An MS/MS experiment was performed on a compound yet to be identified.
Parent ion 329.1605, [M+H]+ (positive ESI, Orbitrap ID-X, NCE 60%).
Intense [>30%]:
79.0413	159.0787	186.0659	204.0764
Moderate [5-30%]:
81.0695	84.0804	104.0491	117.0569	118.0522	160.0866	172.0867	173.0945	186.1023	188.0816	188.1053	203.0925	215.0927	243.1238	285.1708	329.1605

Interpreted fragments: 186.0659 C10H8N3O+, 159.0787 C9H9N3+, 79.0413 C5H5N+. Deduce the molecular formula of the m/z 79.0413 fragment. C5H5N+. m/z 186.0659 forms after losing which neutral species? C7H13NO2. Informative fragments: 84.0804 = tetrahydropyridinium (piperidine type). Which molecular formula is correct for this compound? C17H20N4O3. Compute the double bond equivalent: 10. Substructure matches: carboxylic acid; amide; pyridine; piperidine; pyrazole. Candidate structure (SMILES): Cn1nc(-c2ccncc2)cc1C(=O)N1CCCCC1CC(=O)O.
